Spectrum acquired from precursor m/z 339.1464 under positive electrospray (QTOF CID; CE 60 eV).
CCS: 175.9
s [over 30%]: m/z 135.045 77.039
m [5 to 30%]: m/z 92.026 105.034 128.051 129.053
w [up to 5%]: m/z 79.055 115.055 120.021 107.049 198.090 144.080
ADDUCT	[M+H]+
FORMULA	C18H18N4O3
SMILES	COc1ccccc1C(=O)Nc1cccc(OCCn2cncn2)c1
